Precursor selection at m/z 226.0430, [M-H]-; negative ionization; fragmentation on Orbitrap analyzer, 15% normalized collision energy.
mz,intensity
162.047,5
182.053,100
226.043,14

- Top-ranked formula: C9H7F2N3O2
- Which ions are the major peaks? 182.053 C8H6F2N3-, 162.047 C8H5FN3-
- Which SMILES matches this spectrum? c1nn(C)c2cc(C(=O)O)c(C(F)F)nc12
